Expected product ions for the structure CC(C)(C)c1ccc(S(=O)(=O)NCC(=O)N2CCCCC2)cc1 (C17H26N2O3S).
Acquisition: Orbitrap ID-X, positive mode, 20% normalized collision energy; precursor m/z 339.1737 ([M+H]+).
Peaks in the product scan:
339.1732/100;
321.1628/15;
86.0962/8;
112.0755/7;
205.0640/5;
181.0681/4;
293.1678/3;
197.0631/2
